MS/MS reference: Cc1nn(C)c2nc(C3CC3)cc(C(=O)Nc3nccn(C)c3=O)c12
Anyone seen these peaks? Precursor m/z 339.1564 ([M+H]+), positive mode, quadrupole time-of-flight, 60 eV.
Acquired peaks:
high, 30-100%:
91.0552; 116.0506; 117.0583; 144.0816; 145.0766; 170.0719; 171.0806; 172.0858; 186.1021
mid, 5-30%:
115.0558; 128.0522; 130.0525; 143.0610; 157.0759; 187.1095
